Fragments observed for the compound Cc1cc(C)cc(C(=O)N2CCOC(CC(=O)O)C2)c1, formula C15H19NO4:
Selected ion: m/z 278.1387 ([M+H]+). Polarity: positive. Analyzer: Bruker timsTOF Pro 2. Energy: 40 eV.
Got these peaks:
105.070 100
133.065 96
79.054 11
103.055 11
77.039 8
